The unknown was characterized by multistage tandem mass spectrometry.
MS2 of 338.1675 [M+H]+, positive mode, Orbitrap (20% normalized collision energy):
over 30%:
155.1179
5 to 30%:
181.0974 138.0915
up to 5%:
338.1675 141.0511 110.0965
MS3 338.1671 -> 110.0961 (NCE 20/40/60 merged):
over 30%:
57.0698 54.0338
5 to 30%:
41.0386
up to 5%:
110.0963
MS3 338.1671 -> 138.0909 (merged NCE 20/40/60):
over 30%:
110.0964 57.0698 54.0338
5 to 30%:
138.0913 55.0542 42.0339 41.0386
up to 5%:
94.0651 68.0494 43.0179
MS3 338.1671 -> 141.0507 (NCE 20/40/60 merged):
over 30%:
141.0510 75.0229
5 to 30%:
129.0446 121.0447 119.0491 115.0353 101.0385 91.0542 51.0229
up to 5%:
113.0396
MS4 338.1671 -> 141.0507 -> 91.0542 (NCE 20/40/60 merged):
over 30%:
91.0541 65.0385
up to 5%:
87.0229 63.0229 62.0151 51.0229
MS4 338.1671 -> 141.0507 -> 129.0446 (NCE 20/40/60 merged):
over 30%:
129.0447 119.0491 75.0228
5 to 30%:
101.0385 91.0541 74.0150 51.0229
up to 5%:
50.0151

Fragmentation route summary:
C17H22F2N3O2+ -(C10H10F2N2O2)-> C7H12N+
C17H22F2N3O2+ -(C9H10F2N2O)-> C8H12NO+
C17H22F2N3O2+ -(C9H15N3O2)-> C8H7F2+ -(CF2)-> C7H7+
Formula	C17H21F2N3O2
Smiles	CC(C)(C)c1coc(CNC(=O)NC(C)c2cccc(F)c2F)n1
